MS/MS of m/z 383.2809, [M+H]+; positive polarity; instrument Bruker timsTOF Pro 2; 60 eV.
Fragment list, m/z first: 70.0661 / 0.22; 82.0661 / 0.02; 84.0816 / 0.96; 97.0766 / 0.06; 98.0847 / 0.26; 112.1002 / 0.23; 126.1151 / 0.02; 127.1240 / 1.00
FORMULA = C23H34N4O
SMILES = CCc1cccc2c(C3CCN(C(=O)C(C)N4CCN(C)CC4)CC3)c[nH]c12
NAME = 1-[4-(7-ethyl-1H-indol-3-yl)piperidin-1-yl]-2-(4-methylpiperazin-1-yl)propan-1-one
